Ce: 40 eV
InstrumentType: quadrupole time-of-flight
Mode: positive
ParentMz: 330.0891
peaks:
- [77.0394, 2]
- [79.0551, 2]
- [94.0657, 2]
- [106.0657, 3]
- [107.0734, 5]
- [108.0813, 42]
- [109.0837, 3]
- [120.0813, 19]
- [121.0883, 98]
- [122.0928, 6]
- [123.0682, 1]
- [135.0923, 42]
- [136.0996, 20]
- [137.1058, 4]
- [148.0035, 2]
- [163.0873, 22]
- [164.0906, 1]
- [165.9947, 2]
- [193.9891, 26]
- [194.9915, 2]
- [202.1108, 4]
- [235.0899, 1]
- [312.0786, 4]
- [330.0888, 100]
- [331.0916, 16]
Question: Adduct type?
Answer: [M+H]+
Question: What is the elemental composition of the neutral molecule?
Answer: C14H14F3N3OS
Question: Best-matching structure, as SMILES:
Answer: n1c(C)cc(CNC(=O)c2sc(C(F)(F)F)nc2C)cc1C
